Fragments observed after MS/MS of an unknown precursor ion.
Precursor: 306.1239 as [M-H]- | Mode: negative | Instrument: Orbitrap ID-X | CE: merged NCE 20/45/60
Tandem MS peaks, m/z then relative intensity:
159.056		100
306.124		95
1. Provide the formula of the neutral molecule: C18H17N3O2
2. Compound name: N-(3,4-dimethylphenyl)-7-methyl-4-oxo-1,4-dihydro-1,8-naphthyridine-3-carboxamide
3. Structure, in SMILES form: Cc1ccc2c(=O)c(C(=O)Nc3ccc(C)c(C)c3)c[nH]c2n1
